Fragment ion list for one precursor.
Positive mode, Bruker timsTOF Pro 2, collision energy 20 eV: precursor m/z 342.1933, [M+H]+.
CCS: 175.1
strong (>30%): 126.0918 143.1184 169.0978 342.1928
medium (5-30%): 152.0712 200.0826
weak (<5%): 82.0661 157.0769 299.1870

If [M+H]+ is correct, the neutral compound is 342.1933 - 1.0073 = 341.1860 Da.
Neutral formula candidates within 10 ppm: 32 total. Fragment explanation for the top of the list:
C15H24FN5O3 -0.9 ppm, 93%
C10H25ClFN9O +1.6 ppm, 99%
C9H25FN9O2P +2.2 ppm, 97%
C18H23N5O2 +2.5 ppm, 100%
C13H24ClN9 +5.0 ppm, 97%
Coverage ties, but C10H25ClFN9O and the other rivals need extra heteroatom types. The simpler C18H23N5O2 is right (+2.5 ppm; RDBE 10).
Annotated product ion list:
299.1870 C17H23N4O+, loss of isocyanic acid (CHNO)
200.0826 C11H10N3O+, loss of C7H14N2O
169.0978 C8H13N2O2+, loss of C10H11N3
157.0769 C10H9N2+, loss of C8H15N3O2
152.0712 C8H10NO2+, loss of C10H14N4
143.1184 C7H15N2O+, loss of C11H9N3O
126.0918 C7H12NO+, loss of C11H12N4O
The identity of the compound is NC(=O)CC1CCN(C(=O)NCc2cccc(-n3cccn3)c2)CC1, formula C18H23N5O2.
